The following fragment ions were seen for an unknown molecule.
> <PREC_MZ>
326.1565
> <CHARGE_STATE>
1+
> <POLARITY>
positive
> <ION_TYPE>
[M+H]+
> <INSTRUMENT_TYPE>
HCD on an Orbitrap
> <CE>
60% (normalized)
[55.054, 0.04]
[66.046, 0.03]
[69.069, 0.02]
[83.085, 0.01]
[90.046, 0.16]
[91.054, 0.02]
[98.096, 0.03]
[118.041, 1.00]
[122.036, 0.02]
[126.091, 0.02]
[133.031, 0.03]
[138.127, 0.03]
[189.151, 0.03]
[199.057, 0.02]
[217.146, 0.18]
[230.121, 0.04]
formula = C20H23NOS
groups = amide, thioether, benzene ring
smiles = O=C(c1ccc(CSc2ccccc2)cc1)N1CCCCCC1
name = 1-azepanyl-[4-[(phenylthio)methyl]phenyl]methanone
